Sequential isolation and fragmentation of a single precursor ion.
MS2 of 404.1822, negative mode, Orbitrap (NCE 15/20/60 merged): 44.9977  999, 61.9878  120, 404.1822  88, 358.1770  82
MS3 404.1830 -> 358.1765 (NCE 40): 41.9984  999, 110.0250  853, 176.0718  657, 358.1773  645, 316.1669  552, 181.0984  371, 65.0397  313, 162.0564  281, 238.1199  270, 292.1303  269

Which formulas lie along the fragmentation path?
C20H26N3O6- -(CH2O2)-> C19H24N3O4-
{"adduct": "[M+HCOO]-", "formula": "C19H25N3O4", "smiles": "CC(=O)NC1CCC(NC(=O)CN2C(=O)C3C4C=CC(C4)C3C2=O)CC1"}
